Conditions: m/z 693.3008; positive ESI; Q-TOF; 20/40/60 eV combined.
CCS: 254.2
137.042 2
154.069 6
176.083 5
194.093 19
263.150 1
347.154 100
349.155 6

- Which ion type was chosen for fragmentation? [2M+H]+
- What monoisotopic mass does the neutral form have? 346.1463
- Provide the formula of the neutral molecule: C17H22N4O2S
- Assign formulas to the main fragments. 347.154 C17H23N4O2S+; 194.093 C9H12N3O2+; 176.083 C9H10N3O+; 154.069 C8H12NS+
- Structure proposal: Cn1nc(C2CCCO2)cc1NC(=O)N1CCCC1c1cccs1
